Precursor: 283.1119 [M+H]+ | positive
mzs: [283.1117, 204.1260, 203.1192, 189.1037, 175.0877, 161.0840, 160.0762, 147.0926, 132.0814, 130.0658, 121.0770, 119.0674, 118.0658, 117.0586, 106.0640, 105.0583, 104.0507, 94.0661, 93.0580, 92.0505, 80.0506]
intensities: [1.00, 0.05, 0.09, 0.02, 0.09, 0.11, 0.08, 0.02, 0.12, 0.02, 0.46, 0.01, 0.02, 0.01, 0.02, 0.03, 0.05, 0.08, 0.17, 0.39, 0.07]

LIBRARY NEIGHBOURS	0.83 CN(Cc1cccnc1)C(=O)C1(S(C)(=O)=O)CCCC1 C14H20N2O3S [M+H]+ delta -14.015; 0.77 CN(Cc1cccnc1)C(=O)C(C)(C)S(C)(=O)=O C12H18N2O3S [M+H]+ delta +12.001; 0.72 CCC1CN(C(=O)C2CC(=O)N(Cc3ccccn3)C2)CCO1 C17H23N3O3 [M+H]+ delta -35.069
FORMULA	C13H18N2O3S
FRAGMENTS	203.1192 C12H15N2O+; 175.0877 C10H11N2O+; 161.0840 C10H11NO+; 160.0762 C10H10NO+; 121.0770 C7H9N2+; 94.0661 C6H8N+; 93.0580 C6H7N+; 92.0505 C6H6N+
SMILES	CN(Cc1cccnc1)C(=O)C1(S(C)(=O)=O)CCC1
INSTRUMENT	Bruker timsTOF Pro 2
COLLISION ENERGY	stepped 20/40/60 eV
CCS	160.9
